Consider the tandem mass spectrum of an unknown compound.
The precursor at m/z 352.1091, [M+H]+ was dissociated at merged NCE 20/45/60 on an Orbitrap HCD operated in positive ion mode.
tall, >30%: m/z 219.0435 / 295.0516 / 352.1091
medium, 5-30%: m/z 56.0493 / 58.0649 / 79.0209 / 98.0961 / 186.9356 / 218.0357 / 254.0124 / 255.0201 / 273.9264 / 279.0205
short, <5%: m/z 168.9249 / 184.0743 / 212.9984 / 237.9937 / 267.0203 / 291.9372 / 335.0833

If [M+H]+ is correct, the neutral compound is 352.1091 - 1.0073 = 351.1018 Da.
Exam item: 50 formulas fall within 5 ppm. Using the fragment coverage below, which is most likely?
C16H19Cl2N5 +0.2 ppm, 85%
C11H24ClF2N3OS2 +0.2 ppm, 82%
C19H14FN3O3 -0.3 ppm, 81%
C8H23Cl2N7O2S +2.1 ppm, 83%
Top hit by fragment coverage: C16H19Cl2N5 [+0.2 ppm, RDBE 9]
Assign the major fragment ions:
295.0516 C13H13Cl2N4+, loss of C3H7N
255.0201 C10H9Cl2N4+, loss of C6H11N
254.0124 C10H8Cl2N4+, loss of C6H12N
219.0435 C10H8ClN4+, loss of C6H12ClN
218.0357 C10H7ClN4+, loss of C6H13ClN
98.0961 C6H12N+, loss of C10H8Cl2N4
58.0649 C3H8N+, loss of C13H12Cl2N4
Q: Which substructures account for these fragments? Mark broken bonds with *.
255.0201 *N(*)c1ncc(-c2cccc(Cl)c2Cl)c(N)n1
254.0124 *N(*)c1ncc(-c2cccc(Cl)c2Cl)c(N)n1
98.0961 *CC(C)NC(C)C*
What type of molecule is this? Organoheterocyclic compounds > Diazines > Pyrimidines and pyrimidine derivatives
Output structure CC1CN(c2ncc(-c3cccc(Cl)c3Cl)c(N)n2)CC(C)N1, formula C16H19Cl2N5.
